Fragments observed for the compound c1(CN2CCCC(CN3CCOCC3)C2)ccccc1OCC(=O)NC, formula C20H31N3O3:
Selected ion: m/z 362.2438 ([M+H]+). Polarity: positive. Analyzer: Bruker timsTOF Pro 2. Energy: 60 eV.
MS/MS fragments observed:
72.045 6.6 C3H6NO+, 77.039 11.7 C6H5+, 79.055 6.4 C6H7+, 91.054 37.1 C7H7+, 100.076 24.2 C5H10NO+, 107.050 100.0 C7H7O+, 109.065 10.5 C7H9O+, 118.066 2.2 C8H8N+, 119.050 3.9 C8H7O+, 120.045 2.9 C7H6NO+, 121.065 17.1 C8H9O+, 134.061 10.7 C8H8NO+, 135.068 4.8 C8H9NO+, 147.045 5.1 C9H7O2+, 150.092 7.3 C9H12NO+, 178.087 2.2 C10H12NO2+
CCS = 185.6
